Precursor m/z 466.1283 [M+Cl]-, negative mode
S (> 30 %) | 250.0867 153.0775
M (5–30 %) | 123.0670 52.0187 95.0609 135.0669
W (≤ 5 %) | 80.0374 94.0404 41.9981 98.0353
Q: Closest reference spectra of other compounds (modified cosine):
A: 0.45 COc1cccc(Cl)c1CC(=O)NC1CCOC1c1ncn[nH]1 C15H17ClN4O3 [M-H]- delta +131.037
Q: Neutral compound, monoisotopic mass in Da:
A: 431.1594
Q: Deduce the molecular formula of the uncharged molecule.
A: C23H21N5O4
Q: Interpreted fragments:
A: 153.0775 C6H9N4O-; 123.0670 C5H7N4-; 94.0404 C4H4N3-; 80.0374 C4H4N2-; 52.0187 C3H2N-
Q: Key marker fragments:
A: 41.9981 = cyanate
Q: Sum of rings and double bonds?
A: 16
Q: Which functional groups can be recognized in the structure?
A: ester; alcohol; methoxy; urea; benzene ring; alkyne
Q: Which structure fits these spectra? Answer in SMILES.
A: COC(=O)c1cccc(C#Cc2cccc(NC(=O)N3CCn4nnc(CO)c4C3)c2)c1
Q: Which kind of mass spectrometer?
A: Orbitrap ID-X
Q: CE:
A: NCE 60%
